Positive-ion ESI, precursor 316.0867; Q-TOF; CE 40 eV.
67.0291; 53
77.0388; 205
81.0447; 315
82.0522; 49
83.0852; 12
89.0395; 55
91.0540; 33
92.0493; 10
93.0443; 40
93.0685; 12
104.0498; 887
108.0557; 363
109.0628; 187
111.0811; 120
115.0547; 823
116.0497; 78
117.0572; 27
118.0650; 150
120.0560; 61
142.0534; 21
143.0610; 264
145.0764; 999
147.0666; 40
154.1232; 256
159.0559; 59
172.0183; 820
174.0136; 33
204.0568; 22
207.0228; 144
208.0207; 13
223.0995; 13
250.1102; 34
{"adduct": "[M+H]+", "formula": "C14H13N5O2S", "precursor_ion": "C14H14N5O2S+", "fragments": "207.0228 C9H7N2O2S+, 145.0764 C9H9N2+, 143.0610 C9H7N2+, 108.0557 C5H6N3+, 93.0443 C5H5N2+, 81.0447 C4H5N2+, 77.0388 C6H5+, 67.0291 C3H3N2+", "smiles": "Cc1ccnc(NS(=O)(=O)c2cnn(-c3ccccc3)c2)n1"}
